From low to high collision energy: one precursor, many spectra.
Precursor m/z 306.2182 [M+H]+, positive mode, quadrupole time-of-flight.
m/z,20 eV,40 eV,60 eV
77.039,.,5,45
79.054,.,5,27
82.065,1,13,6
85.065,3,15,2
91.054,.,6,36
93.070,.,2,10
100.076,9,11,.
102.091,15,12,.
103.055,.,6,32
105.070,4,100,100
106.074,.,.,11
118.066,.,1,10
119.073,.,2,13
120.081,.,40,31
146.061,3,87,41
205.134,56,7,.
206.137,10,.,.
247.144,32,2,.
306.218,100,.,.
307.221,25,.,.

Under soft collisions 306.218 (C17H28N3O2+) leads; under hard collisions 105.070 (C8H9+) leads.
Q: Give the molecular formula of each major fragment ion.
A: 247.144 C14H19N2O2+; 205.134 C12H17N2O+; 146.061 C9H8NO+; 120.081 C8H10N+; 119.073 C8H9N+; 105.070 C8H9+; 103.055 C8H7+; 102.091 C5H12NO+
Q: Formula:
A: C17H27N3O2
Q: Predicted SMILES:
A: CCN(C)Cc1cccc(CNC(=O)NCC2CCCO2)c1
Q: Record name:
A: 1-[(3-{[ethyl(methyl)amino]methyl}phenyl)methyl]-3-[(oxolan-2-yl)methyl]urea
